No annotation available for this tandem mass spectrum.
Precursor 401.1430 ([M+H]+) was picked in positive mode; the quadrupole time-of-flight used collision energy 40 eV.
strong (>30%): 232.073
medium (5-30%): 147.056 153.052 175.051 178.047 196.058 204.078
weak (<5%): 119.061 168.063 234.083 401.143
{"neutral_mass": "400.1347", "precursor_ion": "C20H19F2N4O3+", "formula": "C20H18F2N4O3", "rdbe": "13", "groups": "amide; benzene ring; pyridine; pyrimidine; aryl fluoride", "smiles": "Cc1c(C(=O)N2CCc3cc(F)c(F)cc3C2)cnc2c1c(=O)n(C)c(=O)n2C"}
